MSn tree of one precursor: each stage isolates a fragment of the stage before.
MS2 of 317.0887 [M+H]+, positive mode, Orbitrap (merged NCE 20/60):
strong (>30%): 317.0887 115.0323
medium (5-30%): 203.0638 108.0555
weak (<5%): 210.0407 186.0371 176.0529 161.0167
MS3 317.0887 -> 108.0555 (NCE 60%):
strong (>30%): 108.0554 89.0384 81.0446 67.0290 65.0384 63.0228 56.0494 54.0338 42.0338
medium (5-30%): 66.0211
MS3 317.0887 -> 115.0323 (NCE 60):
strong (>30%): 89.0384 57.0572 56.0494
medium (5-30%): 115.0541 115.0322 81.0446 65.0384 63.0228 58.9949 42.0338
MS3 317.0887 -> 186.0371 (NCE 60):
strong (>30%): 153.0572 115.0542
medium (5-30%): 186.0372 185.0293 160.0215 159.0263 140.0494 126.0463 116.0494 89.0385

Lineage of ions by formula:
C15H17N4S2+ -(C11H10N2S)-> C4H7N2S+
C15H17N4S2+ -(C4H9N3S)-> C11H8NS+
1. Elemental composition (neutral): C15H16N4S2
2. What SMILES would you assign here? Cn1ccnc1Sc1ncnc2sc3c(c12)CCCCC3
